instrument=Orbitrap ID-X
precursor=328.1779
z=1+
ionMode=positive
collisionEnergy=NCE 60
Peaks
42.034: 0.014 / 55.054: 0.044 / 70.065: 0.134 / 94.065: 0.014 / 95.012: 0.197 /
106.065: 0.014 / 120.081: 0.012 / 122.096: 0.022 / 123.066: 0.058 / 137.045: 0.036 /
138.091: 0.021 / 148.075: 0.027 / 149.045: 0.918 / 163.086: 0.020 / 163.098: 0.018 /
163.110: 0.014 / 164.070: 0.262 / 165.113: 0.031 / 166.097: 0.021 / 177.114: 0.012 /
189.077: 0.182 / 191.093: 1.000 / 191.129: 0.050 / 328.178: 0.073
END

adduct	[M+H]+
neutral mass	327.1695
candidate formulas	C12H24F3N5S (+0.5 ppm), C15H26N3O3P (-1.7 ppm), C13H29NO6S (-2.9 ppm), C17H21N5O2 (+3.4 ppm), C17H29NOS2 (+4.8 ppm); 13 CHNOPSFCl formulas within 5 ppm
formula	C17H21N5O2
fragments	191.093 C9H11N4O+, 164.070 C9H10NO2+, 149.045 C6H5N4O+
diagnostic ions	70.065 = pyrrolinium (proline/pyrrolidine immonium)
groups	methoxy; urea; benzene ring; pyrrolidine; pyrimidine
smiles	COc1ccc(C)cc1NC(=O)Nc1cnc(N2CCCC2)nc1
